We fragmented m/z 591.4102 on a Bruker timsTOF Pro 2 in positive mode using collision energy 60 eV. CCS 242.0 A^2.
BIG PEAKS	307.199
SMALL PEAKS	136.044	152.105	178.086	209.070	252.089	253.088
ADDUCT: [2M+Na]+
FORMULA: C15H28N2O3
NAME: N-[(5,5-dimethyloxolan-2-yl)methyl]-3-methoxy-4-methylpiperidine-1-carboxamide
SMILES: C1CC(C)(C)OC1CNC(=O)N1CCC(C)C(OC)C1
